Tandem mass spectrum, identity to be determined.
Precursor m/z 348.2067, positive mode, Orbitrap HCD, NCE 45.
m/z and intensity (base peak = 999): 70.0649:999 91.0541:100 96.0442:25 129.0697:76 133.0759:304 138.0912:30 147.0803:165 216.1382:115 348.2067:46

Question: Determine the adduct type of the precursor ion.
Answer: [M+H]+
Question: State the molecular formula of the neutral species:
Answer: C22H25N3O
Question: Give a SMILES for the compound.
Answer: Cc1nc2ccccc2n1C1CCN(C(=O)CCCc2ccccc2)C1
